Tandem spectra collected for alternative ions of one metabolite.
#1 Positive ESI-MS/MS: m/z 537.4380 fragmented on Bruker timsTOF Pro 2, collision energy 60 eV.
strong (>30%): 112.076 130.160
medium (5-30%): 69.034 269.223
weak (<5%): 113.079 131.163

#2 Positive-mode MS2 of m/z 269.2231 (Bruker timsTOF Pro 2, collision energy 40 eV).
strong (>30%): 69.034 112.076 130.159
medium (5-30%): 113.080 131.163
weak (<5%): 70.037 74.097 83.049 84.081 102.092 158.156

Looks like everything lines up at 268.2154 from 537.4380 as [2M+H]+; 268.2158 from 269.2231 as [M+H]+ neutral.
{"formula": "C15H28N2O2", "fragments": "from the [2M+H]+ precursor, 269.223 C15H29N2O2+, 130.160 C8H20N+, 112.076 C6H10NO+, 69.034 C4H5O+", "smiles": "CCCCN(CCCC)C(=O)C1CC(C)CC(=O)N1"}
